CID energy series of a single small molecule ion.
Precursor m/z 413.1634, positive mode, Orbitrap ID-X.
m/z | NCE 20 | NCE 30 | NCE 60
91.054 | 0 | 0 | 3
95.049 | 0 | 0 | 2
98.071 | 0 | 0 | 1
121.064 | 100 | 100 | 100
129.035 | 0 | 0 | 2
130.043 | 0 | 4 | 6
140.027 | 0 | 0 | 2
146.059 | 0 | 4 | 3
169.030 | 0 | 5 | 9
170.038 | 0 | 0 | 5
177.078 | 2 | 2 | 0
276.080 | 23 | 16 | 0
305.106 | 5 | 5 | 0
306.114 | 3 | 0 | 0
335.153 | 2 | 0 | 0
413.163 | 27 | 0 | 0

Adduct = [M+H]+
Fragments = 276.080 C13H14N3O2S+, 121.064 C8H9O+
Formula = C21H24N4O3S
Smiles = COc1ccc(CNC(=O)CSc2nnc(COc3ccccc3C)n2C)cc1
Name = N-(4-methoxybenzyl)-2-({4-methyl-5-[(2-methylphenoxy)methyl]-4H-1,2,4-triazol-3-yl}sulfanyl)acetamide
